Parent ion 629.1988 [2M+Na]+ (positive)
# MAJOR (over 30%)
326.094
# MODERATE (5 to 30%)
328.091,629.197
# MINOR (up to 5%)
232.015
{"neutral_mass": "303.1041", "formula": "C15H17N3O2S", "precursor_ion": "C30H34N6NaO4S2+", "smiles": "Cn1cc(-c2nc(C(=O)OC3CC4CCC3C4)cs2)cn1", "instrument": "Bruker timsTOF Pro 2", "collision_energy": "20 eV", "ccs": "253.5"}
